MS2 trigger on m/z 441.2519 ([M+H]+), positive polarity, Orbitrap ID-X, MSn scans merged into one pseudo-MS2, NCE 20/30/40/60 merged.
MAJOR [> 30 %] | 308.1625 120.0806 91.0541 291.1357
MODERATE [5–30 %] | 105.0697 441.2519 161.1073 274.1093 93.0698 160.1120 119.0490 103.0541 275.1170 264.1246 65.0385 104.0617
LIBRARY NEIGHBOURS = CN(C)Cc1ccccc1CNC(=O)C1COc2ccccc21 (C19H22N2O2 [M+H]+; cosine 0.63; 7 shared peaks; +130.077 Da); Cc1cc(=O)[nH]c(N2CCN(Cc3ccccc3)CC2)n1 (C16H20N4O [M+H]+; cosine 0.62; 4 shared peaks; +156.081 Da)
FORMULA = C25H28N8
FRAGMENTS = 308.1625 C16H18N7+, 291.1357 C16H15N6+, 274.1093 C16H12N5+, 161.1073 C10H13N2+, 120.0806 C8H10N+, 105.0697 C8H9+, 93.0698 C7H9+, 91.0541 C7H7+
SMILES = NCc1cccc(CNc2ncnc3c(N4CCN(Cc5ccccc5)CC4)ncnc23)c1
